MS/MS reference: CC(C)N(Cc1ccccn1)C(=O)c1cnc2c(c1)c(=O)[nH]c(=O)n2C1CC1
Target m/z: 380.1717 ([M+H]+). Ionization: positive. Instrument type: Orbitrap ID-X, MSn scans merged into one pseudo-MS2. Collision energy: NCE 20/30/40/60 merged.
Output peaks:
41.039 11
79.029 12
110.060 11
131.060 15
147.019 15
190.025 16
230.056 100
380.172 16
